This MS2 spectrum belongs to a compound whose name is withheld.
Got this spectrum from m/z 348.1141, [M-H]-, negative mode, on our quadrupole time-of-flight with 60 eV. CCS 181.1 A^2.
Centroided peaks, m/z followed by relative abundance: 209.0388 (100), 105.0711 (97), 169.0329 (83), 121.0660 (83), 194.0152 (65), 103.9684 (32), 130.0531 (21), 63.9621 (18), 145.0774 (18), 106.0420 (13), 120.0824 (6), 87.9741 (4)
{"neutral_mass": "349.1209", "precursor_ion": "C15H18N5O3S-", "formula": "C15H19N5O3S", "smiles": "CCc1cccc(S(=O)(=O)Nc2[nH]nnc2C(=O)N2CCCC2)c1"}
